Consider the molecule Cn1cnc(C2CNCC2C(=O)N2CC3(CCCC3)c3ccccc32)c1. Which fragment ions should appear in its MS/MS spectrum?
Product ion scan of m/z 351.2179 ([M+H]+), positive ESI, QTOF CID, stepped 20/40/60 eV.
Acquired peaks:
- intense, > 30 %: 351.219 [C21H27N4O+],178.098 [C9H12N3O+],135.092 [C8H11N2+]
- moderate, 5–30 %: 120.069 [C7H8N2+],108.081 [C7H10N+],133.076 [C8H9N2+],94.066 [C6H8N+],121.076 [C7H9N2+],95.061 [C5H7N2+],150.103 [C8H12N3+],149.071 [C8H9N2O+],109.077 [C6H9N2+]
CCS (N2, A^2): 190.3
